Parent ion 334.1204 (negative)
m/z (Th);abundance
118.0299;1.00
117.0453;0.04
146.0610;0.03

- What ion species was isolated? [M-H]-
- Elemental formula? C19H17N3O3
- Determine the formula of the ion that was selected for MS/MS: C19H16N3O3-
- Assign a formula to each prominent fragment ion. 146.0610 C9H8NO-, 118.0299 C7H4NO-
- Proposed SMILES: N#Cc1ccccc1OCC(=O)NCC1CC(=O)Nc2ccccc21
- Instrument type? Bruker timsTOF Pro 2
- Which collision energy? 40 eV
- Collision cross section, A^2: 178.1
